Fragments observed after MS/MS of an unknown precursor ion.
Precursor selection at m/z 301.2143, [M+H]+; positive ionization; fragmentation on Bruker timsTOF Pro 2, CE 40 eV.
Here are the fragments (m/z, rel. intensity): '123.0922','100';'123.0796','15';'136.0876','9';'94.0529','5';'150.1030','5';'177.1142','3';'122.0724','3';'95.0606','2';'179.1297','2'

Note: [M+H]+ assumed; M = 301.2143 - 1.0073 = 300.2070 Da.
Against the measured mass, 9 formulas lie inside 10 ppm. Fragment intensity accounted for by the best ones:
C13H25FN6O -1.2 ppm, 96%
C16H24N6 +2.6 ppm, 98%
C13H28N6S -8.6 ppm, 96%
Best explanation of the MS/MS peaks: C16H24N6 (+2.6 ppm, RDBE 8).
Fragments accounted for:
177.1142 C9H13N4+, loss of C7H12N2
150.1030 C8H12N3+, loss of C8H13N3
136.0876 C7H10N3+, loss of C9H15N3
123.0922 C7H11N2+, loss of C9H14N4
123.0796 C6H9N3+, loss of C10H16N3
122.0724 C6H8N3+, loss of C10H17N3
94.0529 C5H6N2+, loss of C11H19N4
Formula C16H24N6 - structure Cc1nccc(N2CCN(Cc3c(C)nn(C)c3C)CC2)n1.
